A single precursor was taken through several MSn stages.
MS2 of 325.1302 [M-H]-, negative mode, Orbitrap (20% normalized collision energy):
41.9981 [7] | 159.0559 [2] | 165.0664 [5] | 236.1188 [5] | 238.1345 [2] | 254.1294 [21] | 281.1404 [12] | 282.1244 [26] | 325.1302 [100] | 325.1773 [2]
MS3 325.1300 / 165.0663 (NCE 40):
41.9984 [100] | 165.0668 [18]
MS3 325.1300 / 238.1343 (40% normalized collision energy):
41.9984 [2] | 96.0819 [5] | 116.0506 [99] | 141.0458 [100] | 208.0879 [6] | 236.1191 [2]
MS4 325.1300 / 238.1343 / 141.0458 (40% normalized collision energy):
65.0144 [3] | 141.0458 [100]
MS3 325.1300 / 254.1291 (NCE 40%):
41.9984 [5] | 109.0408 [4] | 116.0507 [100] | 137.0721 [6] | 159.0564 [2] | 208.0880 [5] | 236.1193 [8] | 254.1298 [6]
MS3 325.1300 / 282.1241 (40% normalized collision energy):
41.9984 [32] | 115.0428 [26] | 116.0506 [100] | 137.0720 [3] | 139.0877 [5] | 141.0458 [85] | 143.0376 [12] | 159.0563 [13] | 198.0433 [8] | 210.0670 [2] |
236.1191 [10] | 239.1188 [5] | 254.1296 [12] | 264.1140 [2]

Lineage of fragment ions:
C17H17N4O3-, minus C9H8N2O gives C8H9N2O2-
C17H17N4O3-, minus C2HNO3 gives C15H16N3-, minus C6H11N gives C9H5N2-
C17H17N4O3-, minus C2HNO2 gives C15H16N3O-
C17H17N4O3-, minus CHNO gives C16H16N3O2-
What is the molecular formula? C17H18N4O3. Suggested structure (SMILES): O=C1NC(=O)C2(CCCCC2NC(=O)c2cc3ccccc3[nH]2)N1.
